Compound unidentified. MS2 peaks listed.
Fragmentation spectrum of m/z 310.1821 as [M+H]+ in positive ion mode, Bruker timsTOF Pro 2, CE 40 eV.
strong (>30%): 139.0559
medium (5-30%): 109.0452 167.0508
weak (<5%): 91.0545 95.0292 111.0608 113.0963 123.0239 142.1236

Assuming [M+H]+, what neutral mass results? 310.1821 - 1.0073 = 309.1748 Da.
Mass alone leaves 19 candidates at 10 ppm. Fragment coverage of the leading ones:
C10H24FN7OS +0.4 ppm, 8%
C17H24FNO3 +2.6 ppm, 100%
C9H23N7O5 -4.0 ppm, 85%
C15H21F2N5 -5.4 ppm, 15%
C20H23NO2 +6.3 ppm, 87%
No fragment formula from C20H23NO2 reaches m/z 109.0452, yet C17H24FNO3 explains it as C7H6F+.
The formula C17H24FNO3 best accounts for the observed fragments, at +2.6 ppm and RDBE 6.
Fragment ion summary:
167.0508 C9H8FO2+, loss of C8H17NO
139.0559 C8H8FO+, loss of C9H17NO2
109.0452 C7H6F+, loss of C10H19NO3; fluorobenzyl
Our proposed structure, COC(=O)C(c1ccc(F)cc1)N(C)CCC1CCOCC1, matches the formula C17H24FNO3.
Remember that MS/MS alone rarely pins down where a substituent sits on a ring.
